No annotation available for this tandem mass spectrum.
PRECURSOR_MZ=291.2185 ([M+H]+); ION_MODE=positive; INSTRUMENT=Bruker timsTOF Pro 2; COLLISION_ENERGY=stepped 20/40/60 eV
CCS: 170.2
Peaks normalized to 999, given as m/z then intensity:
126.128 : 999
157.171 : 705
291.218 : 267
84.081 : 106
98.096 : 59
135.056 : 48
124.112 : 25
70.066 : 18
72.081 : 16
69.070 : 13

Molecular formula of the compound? C16H26N4O. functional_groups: tertiary amine, urea, pyridine, piperidine. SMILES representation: CCCN1CCC(N(C)C(=O)NCc2ccncc2)CC1.
